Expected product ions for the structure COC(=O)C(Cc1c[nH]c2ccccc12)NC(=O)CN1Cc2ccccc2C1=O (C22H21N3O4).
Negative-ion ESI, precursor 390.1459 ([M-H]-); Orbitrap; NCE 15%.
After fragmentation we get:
++ (5-30%): 44.9976 [CHO2-]	132.0444 [C8H6NO-]	138.0549	390.1435 [C22H20N3O4-]. +++ (>30%): 229.0600 [C12H9N2O3-]	261.0862 [C13H13N2O4-].
